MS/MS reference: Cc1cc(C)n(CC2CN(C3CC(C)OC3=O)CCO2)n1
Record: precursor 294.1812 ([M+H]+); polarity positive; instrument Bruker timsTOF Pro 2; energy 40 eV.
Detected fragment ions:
S [>30%]: 100.040 [C4H6NO2+]	112.076 [C6H10NO+]	135.092 [C8H11N2+]	153.103 [C8H13N2O+]	294.182 [C15H24N3O3+]
M [5-30%]: 72.045 [C3H6NO+]	94.066 [C6H8N+]	97.077 [C5H9N2+]	99.068 [C5H9NO+]	109.077 [C6H9N2+]	123.092 [C7H11N2+]	137.108 [C8H13N2+]	151.087 [C8H11N2O+]	156.066 [C7H10NO3+]	198.113 [C10H16NO3+]	208.145 [C11H18N3O+]
CCS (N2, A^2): 162.9
